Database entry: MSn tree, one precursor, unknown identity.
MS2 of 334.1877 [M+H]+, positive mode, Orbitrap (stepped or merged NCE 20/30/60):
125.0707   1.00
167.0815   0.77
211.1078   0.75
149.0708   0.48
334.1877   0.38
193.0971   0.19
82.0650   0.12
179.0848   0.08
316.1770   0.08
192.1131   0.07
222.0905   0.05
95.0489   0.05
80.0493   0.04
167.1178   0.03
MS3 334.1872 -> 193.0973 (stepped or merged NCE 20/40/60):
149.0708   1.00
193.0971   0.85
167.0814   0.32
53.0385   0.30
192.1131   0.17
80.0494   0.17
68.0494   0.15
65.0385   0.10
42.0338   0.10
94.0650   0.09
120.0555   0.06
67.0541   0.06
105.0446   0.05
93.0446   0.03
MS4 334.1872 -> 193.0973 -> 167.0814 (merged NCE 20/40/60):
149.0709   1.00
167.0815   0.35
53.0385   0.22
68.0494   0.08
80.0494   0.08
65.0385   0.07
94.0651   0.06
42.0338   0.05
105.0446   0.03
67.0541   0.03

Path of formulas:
C16H24N5O3+ -(C6H11N3O)-> C10H13N2O2+ -(C2H2)-> C8H11N2O2+
Question: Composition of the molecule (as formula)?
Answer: C16H23N5O3
Question: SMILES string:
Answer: Cn1nc(C(=O)NCCC2C(=O)NN=C2C)c2c1C(C)OC(C)C2
